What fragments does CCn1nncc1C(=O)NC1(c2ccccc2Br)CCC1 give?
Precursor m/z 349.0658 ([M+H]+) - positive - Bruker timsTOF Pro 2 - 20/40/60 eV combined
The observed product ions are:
mz,intensity,formula
349.0666,999,C15H18BrN4O+
141.0777,933,C5H9N4O+
68.0132,322,
130.0779,315,C10H10+
129.0703,253,C10H9+
113.0462,216,C3H5N4O+
85.0397,190,
70.0399,105,C2H4N3+
115.0545,96,
98.0718,82,C4H8N3+
96.0194,56,C3H2N3O+
128.0617,46,C10H8+
